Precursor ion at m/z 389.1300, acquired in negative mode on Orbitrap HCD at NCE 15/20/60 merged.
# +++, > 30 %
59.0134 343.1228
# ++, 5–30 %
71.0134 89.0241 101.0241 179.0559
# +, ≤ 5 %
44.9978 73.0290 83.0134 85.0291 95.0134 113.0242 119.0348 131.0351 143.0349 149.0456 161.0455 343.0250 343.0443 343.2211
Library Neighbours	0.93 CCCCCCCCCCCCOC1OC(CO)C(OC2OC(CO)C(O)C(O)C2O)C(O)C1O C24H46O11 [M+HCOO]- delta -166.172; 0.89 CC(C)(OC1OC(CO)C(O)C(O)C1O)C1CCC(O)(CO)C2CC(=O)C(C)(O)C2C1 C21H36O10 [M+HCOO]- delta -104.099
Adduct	[M+HCOO]-
Formula	C12H24O11
Fragments	343.1228 C12H23O11-, 179.0559 C6H11O6-, 59.0134 C2H3O2-
Np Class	Carbohydrates / Saccharides / Disaccharides
Smiles	OCC(O)C(O)C(OC1OC(CO)C(O)C(O)C1O)C(O)CO
Reported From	Helianthus annuus
